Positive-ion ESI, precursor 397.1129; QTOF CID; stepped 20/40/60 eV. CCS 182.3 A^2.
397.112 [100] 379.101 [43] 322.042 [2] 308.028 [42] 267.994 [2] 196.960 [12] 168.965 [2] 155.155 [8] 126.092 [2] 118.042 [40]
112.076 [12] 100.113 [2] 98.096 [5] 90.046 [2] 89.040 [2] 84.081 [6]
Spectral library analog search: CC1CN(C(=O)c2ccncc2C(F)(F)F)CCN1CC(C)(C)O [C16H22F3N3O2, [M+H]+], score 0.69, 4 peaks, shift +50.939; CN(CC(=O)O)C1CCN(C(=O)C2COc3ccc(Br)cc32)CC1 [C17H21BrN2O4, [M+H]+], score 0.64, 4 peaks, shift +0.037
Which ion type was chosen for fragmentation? [M+H]+
So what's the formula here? C18H25BrN2O3
Peak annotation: 379.101 C18H24BrN2O2+; 308.028 C14H15BrNO2+; 118.042 C8H6O+
Proposed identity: 1-[4-(5-bromo-2,3-dihydro-1-benzofuran-3-carbonyl)-2-methylpiperazin-1-yl]-2-methylpropan-2-ol
Which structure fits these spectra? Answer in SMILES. CC1CN(C(=O)C2COc3ccc(Br)cc32)CCN1CC(C)(C)O
